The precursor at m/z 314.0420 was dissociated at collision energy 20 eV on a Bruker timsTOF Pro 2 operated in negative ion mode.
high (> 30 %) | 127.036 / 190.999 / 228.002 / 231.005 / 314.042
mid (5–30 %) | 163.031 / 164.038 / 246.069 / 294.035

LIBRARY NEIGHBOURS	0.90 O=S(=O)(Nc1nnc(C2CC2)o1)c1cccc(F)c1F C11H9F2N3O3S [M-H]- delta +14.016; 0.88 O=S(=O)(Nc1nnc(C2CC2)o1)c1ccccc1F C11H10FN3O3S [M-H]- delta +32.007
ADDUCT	[M-H]-
FORMULA	C12H11F2N3O3S
GROUPS	sulfonamide; benzene ring; aryl fluoride
SMILES	S(=O)(=O)(Nc1nnc(C2CC2)o1)c1cc(F)c(C)cc1F
